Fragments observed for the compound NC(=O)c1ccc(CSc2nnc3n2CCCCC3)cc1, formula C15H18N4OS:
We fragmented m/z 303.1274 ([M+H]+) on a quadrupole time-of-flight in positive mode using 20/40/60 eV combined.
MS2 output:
- abundant: 106.0662 134.0607 286.1019 303.1279
- less abundant: 77.0398 149.0065
- low abundance: 79.0558 169.0672
CCS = 166.0
